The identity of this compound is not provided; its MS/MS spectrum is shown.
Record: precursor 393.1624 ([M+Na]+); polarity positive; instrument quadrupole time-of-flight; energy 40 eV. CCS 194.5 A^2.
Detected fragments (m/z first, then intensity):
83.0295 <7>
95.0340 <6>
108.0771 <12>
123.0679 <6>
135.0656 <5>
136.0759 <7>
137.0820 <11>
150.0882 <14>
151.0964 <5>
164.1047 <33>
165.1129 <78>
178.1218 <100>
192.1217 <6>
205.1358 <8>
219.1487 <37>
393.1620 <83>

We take [M+Na]+, so the intact neutral weighs 393.1624 - 22.9892 = 370.1732 Da.
Accurate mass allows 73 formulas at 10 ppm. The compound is C18H27FN2O3S (+1.5 ppm, 6 rings plus double bonds).
Fragment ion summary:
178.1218 C11H16NO+, loss of C7H11FNNaO2S
164.1047 C8H15NNaO+, loss of C10H12FNO2S
150.0882 C7H13NNaO+, loss of C11H14FNO2S
136.0759 C8H10NO+, loss of C10H17FNNaO2S
123.0679 C7H9NO+, loss of C11H18FNNaO2S
108.0771 C5H11NNa+, loss of C13H16FNO3S
Possible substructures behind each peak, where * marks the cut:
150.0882 *C(*)C(=O)NC(C)C(C)C
108.0771 *NC(C)C(C)C
The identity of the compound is CC(C)C(C)NC(=O)C1CCN(S(=O)(=O)Cc2ccc(F)cc2)CC1, formula C18H27FN2O3S.
